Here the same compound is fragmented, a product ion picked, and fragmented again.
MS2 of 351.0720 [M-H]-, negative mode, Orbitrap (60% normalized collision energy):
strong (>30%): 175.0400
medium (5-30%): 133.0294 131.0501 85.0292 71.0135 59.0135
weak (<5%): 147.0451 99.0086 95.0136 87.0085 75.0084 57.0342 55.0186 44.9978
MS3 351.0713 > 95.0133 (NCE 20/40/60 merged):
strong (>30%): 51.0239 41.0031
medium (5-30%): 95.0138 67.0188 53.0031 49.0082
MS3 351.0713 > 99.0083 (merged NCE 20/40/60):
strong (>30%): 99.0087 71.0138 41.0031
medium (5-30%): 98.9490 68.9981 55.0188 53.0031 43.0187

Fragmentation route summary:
C16H15O9- -(C11H12O7)-> C5H3O2-
C16H15O9- -(C12H12O6)-> C4H3O3-
Which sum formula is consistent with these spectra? C16H16O9. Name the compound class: Coumarin glycosides. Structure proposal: Cc1cc(=O)oc2cc(OC3OC(C(=O)O)C(O)C(O)C3O)ccc12. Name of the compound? 4-Methylumbelliferylglucuronide.
